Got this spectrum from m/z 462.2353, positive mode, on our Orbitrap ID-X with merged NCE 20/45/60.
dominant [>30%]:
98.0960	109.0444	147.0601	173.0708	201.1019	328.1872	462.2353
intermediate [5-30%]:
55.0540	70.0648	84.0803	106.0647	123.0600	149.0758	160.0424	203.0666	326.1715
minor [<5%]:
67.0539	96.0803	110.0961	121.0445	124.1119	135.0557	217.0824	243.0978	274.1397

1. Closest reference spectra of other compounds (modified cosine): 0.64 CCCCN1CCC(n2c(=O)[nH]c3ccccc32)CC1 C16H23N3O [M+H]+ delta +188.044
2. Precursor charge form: [M+H]+
3. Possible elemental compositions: C28H29F2N3O (+0.3 ppm), C15H28F5N9O2 (-1.3 ppm), C16H40N5O4PS2 (+4.5 ppm); 74 CHNOPSFCl formulas within 5 ppm
4. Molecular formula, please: C28H29F2N3O
5. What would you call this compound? pimozide
6. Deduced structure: O=c1[nH]c2ccccc2n1C1CCN(CCCC(c2ccc(F)cc2)c2ccc(F)cc2)CC1
